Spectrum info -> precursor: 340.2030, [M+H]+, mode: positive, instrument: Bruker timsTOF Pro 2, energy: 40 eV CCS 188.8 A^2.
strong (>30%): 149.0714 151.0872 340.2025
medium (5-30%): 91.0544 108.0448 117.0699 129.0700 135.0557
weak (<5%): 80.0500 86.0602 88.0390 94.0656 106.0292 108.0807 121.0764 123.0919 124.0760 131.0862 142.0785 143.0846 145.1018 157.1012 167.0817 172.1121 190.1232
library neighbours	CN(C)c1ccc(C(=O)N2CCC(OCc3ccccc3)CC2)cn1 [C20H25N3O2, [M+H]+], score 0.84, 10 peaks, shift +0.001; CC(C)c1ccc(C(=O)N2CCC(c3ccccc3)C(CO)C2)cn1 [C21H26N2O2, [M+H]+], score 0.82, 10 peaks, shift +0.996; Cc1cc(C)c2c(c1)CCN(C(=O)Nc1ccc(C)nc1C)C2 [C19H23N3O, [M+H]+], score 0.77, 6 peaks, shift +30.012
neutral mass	339.1947
formula	C20H25N3O2
groups	amide, alcohol, benzene ring, pyridine, piperidine
smiles	CN(C)c1ccc(C(=O)N2CCC(c3ccccc3)C(CO)C2)cn1
name	[(3R,4R)-1-[6-(dimethylamino)pyridine-3-carbonyl]-4-phenylpiperidin-3-yl]methanol
